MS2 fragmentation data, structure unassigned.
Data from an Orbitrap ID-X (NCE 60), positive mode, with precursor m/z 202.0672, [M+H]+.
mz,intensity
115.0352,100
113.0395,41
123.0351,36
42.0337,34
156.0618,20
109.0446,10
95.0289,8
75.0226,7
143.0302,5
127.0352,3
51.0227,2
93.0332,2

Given [M+H]+, one obtains M = 202.0672 - 1.0073 = 201.0599 Da.
5 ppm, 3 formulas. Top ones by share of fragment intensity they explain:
C9H9F2NO2 -1.1 ppm, 87%
C4H10ClF2N5 +3.2 ppm, 36%
C12H8FNO +4.6 ppm, 39%
For C9H9F2NO2, m/z 115.0352 corresponds to C6H5F2+; C12H8FNO offers no such fragment.
Given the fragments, C9H9F2NO2 is the most plausible formula (-1.1 ppm; RDBE 5).
Given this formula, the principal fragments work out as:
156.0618 C8H8F2N+, loss of formic acid (or H2O + CO) (CH2O2)
115.0352 C6H5F2+, loss of C3H5NO2
109.0446 C7H6F+, loss of C2H4FNO2; fluorobenzyl
95.0289 C6H4F+, loss of C3H6FNO2
42.0337 C2H4N+, loss of C7H6F2O2
Matched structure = 2-(2,5-difluorophenyl)-2-(methylamino)acetic acid, C9H9F2NO2, CNC(C(=O)O)c1cc(F)ccc1F
